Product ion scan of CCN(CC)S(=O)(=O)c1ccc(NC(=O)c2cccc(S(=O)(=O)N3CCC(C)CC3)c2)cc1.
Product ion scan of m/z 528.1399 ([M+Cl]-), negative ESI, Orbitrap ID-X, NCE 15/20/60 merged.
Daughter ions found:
63.962 27
108.021 130
122.024 80
162.059 120
195.068 999
196.076 26
199.063 38
209.084 159
211.063 39
227.058 77
259.030 42
260.038 110
287.048 43
355.112 26
372.114 53
492.163 590
